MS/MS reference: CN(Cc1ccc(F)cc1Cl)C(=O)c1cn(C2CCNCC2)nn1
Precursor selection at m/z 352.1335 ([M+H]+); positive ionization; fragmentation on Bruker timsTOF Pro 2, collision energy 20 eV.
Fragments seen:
352.136 390 C16H20ClFN5O+
281.086 190
269.061 463 C11H11ClFN4O+
252.059 35
241.055 48
190.067 77
174.049 116 C8H10ClFN+
151.087 60
143.007 446 C7H5ClF+
84.082 999 C5H10N+
82.066 237 C5H8N+
